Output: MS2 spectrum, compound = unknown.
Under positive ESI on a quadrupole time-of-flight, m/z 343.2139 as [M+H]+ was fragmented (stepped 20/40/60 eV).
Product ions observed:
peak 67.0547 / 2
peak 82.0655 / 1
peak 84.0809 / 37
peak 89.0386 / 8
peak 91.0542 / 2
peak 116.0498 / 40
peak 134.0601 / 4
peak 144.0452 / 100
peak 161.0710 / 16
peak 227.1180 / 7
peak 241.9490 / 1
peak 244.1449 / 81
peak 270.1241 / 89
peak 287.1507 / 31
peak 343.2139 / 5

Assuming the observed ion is [M+H]+, M is 343.2139 - 1.0073 = 342.2066 Da.
Tolerance 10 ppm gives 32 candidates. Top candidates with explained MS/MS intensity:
C10H28FN8O2P +2.7 ppm, 83%
C19H26N4O2 +3.1 ppm, 100%
C14H27ClN8 +5.6 ppm, 90%
Note: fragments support C19H26N4O2 best. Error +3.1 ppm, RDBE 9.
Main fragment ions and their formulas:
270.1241 C15H16N3O2+, loss of C4H11N
244.1449 C14H18N3O+, loss of C5H9NO
144.0452 C9H6NO+, loss of C10H21N3O
116.0498 C8H6N+, loss of C11H21N3O2
84.0809 C5H10N+, loss of C14H17N3O2; tetrahydropyridinium (piperidine type)
Fragment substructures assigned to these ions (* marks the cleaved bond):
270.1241 *C(=O)N1CCC(NC(=O)c2cccc(CC#N)c2)CC1
244.1449 *N1CCC(NC(=O)c2cccc(CC#N)c2)CC1
144.0452 *C(=O)c1cccc(CC#N)c1
116.0498 *c1cccc(CC#N)c1
This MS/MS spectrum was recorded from CC(C)(C)NC(=O)N1CCC(NC(=O)c2cccc(CC#N)c2)CC1, which has the formula C19H26N4O2.
